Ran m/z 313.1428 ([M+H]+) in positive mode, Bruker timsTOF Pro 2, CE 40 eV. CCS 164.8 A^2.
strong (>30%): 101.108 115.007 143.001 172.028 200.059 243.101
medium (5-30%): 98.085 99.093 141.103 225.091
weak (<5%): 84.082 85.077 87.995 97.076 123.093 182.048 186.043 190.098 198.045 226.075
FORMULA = C14H21ClN4O2
PRECURSOR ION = C14H22ClN4O2+
GROUPS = amide, pyrazole, aryl chloride
SMILES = CC(C)C(=O)N1CCCN(C(=O)Cn2cc(Cl)cn2)CC1
NAME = 1-{4-[2-(4-chloro-1H-pyrazol-1-yl)acetyl]-1,4-diazepan-1-yl}-2-methylpropan-1-one
